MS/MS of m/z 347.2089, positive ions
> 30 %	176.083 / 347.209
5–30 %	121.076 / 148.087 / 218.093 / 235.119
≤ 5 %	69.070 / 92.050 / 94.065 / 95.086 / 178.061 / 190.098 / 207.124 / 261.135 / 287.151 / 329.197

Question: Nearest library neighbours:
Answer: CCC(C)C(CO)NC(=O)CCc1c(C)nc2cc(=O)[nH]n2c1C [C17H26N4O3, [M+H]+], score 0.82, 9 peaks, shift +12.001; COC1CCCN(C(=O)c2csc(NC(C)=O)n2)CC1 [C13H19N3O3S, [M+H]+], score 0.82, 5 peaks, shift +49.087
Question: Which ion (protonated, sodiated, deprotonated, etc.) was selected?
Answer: [M+H]+
Question: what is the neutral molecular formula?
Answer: C18H26N4O3
Question: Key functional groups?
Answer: amide; pyrazole; pyrimidine
Question: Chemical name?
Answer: N-(2,6-dimethyloxan-4-yl)-3-{2-hydroxy-5,7-dimethylpyrazolo[1,5-a]pyrimidin-6-yl}propanamide
Question: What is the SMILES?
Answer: Cc1nc2cc(O)nn2c(C)c1CCC(=O)NC1CC(C)OC(C)C1
Question: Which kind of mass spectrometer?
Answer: Bruker timsTOF Pro 2
Question: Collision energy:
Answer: 20/40/60 eV combined
Question: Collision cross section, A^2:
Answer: 191.9
